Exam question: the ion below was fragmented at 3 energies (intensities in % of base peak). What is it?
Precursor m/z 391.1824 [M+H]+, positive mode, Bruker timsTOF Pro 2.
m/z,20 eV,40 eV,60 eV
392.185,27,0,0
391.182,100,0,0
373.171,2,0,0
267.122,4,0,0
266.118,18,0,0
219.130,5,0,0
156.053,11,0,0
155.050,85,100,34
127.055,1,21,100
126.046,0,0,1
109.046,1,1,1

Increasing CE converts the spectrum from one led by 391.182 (C24H24FN2O2+) to one led by 127.055 (C10H7+).
Assign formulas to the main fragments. 266.118 C17H16NO2+; 127.055 C10H7+
Suggest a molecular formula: C24H23FN2O2
Structure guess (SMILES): O=C(NCc1ccccc1F)C1CCCN(C(=O)c2cccc3ccccc23)C1
